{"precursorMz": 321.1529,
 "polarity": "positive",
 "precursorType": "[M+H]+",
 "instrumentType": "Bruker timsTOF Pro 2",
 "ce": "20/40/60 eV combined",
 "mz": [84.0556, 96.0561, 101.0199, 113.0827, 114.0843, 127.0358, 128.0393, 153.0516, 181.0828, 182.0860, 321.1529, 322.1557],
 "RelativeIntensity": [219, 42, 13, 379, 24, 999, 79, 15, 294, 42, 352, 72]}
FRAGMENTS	181.0828 C11H11F2+; 127.0358 C7H5F2+; 113.0827 C4H9N4+; 96.0561 C4H6N3+; 84.0556 C3H6N3+
FORMULA	C16H18F2N4O
SMILES	Cn1cnnc1CNC(=O)C1(c2ccc(F)cc2F)CCCC1
